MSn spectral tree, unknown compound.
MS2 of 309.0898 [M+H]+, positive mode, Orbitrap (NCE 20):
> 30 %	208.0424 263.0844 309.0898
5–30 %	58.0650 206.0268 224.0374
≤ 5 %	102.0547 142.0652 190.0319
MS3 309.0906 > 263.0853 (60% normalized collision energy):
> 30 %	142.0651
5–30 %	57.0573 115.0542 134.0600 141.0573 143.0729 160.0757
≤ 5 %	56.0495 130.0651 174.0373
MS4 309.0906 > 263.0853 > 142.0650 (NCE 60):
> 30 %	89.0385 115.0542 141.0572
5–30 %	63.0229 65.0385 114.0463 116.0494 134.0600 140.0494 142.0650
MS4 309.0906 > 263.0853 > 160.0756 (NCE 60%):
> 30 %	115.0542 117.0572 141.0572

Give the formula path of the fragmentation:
C14H17N2O4S+ -(CH2O2)-> C13H15N2O2S+ -(C3H7NO2S)-> C10H8N+
State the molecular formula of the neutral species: C14H16N2O4S. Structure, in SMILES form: Cc1cc(S(=O)(=O)N(C)C(C)C(=O)O)c2ncccc2c1.
